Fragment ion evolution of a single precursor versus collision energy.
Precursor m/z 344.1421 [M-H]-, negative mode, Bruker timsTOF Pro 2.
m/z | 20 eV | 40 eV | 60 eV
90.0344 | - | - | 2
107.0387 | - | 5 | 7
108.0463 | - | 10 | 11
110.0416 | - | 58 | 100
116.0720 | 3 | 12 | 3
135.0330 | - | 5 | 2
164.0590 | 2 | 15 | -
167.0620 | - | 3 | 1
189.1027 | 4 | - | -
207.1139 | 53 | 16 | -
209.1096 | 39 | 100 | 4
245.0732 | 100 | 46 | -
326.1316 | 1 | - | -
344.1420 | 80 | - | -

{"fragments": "209.1096 C11H14FN2O-; 207.1139 C11H15N2O2-; 164.0590 C8H8N2O2-; 110.0416 C6H5FN-", "formula": "C18H20FN3O3", "smiles": "Cc1ccc(C(=O)N(CC(=O)Nc2ccc(F)cc2)C(C)C)c(=O)[nH]1"}
